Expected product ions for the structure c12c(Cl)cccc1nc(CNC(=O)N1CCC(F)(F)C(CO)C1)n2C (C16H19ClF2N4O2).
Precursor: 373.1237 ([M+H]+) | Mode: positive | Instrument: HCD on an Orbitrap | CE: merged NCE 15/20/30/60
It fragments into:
m/z (Th)	norm. int.	annotation
152.0880	6	C6H12F2NO+
179.0369	100	C9H8ClN2+
222.0430	70	C10H9ClN3O+
373.1235	10	C16H20ClF2N4O2+
